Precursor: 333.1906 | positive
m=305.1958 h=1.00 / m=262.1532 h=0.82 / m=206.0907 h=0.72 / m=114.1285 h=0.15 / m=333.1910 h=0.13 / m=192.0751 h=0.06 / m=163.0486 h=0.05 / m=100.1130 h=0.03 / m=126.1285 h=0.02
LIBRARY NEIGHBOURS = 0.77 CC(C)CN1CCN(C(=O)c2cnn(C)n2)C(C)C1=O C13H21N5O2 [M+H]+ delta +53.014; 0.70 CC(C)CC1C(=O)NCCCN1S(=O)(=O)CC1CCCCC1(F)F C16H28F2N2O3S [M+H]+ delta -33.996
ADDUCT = [M+H]+
NEUTRAL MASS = 332.1824
CANDIDATE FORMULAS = C15H23F3N4O (+2.8 ppm), C17H32O2S2 (-3.2 ppm), C8H20F4N10 (+7.4 ppm); 28 CHNOPSFCl formulas within 10 ppm
FORMULA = C15H23F3N4O
FRAGMENTS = 305.1958 C14H24F3N4+, 262.1532 C12H19F3N3+, 206.0907 C8H11F3N3+
GROUPS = lactam, tertiary amine, pyrazole, trifluoromethyl
NAME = 3-(2-methylpropyl)-4-{[1-(2,2,2-trifluoroethyl)-1H-pyrazol-3-yl]methyl}-1,4-diazepan-2-one
SMILES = CC(C)CC1C(=O)NCCCN1Cc1ccn(CC(F)(F)F)n1
INSTRUMENT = Bruker timsTOF Pro 2
COLLISION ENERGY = 20 eV
CCS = 174.2
